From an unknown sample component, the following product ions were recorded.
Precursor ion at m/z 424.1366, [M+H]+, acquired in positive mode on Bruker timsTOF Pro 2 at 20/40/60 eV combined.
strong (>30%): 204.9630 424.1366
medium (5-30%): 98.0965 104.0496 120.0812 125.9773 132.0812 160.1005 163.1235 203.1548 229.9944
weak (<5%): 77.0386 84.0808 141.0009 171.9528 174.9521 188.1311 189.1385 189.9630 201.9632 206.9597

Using [M+H]+, the arithmetic 424.1366 - 1.0073 gives 423.1293 Da for M.
Even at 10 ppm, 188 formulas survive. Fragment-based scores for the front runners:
C18H23FN5O2PS -0.2 ppm, 100%
C18H25Cl2F2N3O2 +0.3 ppm, 100%
C16H26FN3O5S2 -1.1 ppm, 100%
C19H25N3O4S2 +1.6 ppm, 100%
Candidate C19H25N3O4S2 preferred (+1.6 ppm, RDBE 9); candidates such as C18H25Cl2F2N3O2 achieve the same coverage only with more heteroatom kinds.
Consistent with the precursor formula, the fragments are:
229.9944 C8H8NO3S2+, loss of C11H18N2O
204.9630 C6H5O4S2+, loss of C13H21N3
203.1548 C13H19N2+, loss of C6H7NO4S2
160.1005 C10H12N2+, loss of C9H14NO4S2
132.0812 C9H10N+, loss of C10H16N2O4S2
120.0812 C8H10N+, loss of C11H16N2O4S2
98.0965 C6H12N+, loss of C13H14N2O4S2
Matched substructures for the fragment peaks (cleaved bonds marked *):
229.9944 *C(=O)c1sccc1S(=O)(=O)NCC(*)C
204.9630 *S(=O)(=O)c1ccsc1C(=O)OC
203.1548 *CC(C)N1CCN(c2ccccc2)CC1
160.1005 *N1CCN(c2ccccc2)CC1
The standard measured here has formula C19H25N3O4S2 and structure COC(=O)c1sccc1S(=O)(=O)NCC(C)N1CCN(c2ccccc2)CC1.
Isomers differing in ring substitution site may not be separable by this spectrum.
